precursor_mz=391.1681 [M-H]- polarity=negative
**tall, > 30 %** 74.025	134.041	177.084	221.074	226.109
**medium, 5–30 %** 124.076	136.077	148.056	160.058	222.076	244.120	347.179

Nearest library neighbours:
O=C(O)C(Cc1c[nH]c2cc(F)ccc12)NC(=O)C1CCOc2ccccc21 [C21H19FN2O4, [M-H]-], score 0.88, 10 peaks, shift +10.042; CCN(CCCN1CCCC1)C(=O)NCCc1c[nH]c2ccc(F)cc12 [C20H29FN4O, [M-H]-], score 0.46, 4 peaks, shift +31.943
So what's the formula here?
C20H25FN2O5
Determine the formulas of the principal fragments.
221.074 C11H10FN2O2-, 177.084 C10H10FN2-, 134.041 C8H5FN-
For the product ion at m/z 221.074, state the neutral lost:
C9H14O3
SMILES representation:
CCOC1COCCC1CC(=O)NC(Cc1c[nH]c2cc(F)ccc12)C(=O)O
Instrument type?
Bruker timsTOF Pro 2
CE:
40 eV
Collision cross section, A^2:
186.5
